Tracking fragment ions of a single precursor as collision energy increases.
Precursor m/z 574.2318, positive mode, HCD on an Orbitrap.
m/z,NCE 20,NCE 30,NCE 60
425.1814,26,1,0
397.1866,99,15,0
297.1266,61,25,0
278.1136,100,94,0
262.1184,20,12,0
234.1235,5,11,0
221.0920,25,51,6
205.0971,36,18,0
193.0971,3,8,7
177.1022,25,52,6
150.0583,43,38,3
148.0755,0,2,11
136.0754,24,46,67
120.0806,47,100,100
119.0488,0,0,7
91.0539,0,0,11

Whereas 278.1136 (C13H16N3O4+) is the most intense fragment under gentle conditions, 120.0806 (C8H10N+) prevails under harsh ones.
1. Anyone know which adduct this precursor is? [M+H]+
2. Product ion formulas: 425.1814 C22H25N4O5+, 397.1866 C21H25N4O4+, 297.1266 C14H21N2O3S+, 278.1136 C13H16N3O4+, 262.1184 C13H16N3O3+, 234.1235 C12H16N3O2+, 221.0920 C11H13N2O3+, 205.0971 C11H13N2O2+
3. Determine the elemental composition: C27H35N5O7S
4. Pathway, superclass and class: Amino acids and Peptides / Small peptides
5. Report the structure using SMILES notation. CSCCC(NC(=O)C(Cc1ccccc1)NC(=O)CNC(=O)CNC(=O)C(N)Cc1ccc(O)cc1)C(=O)O
6. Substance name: MET-enkephalin
7. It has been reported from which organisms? Mytilus edulis
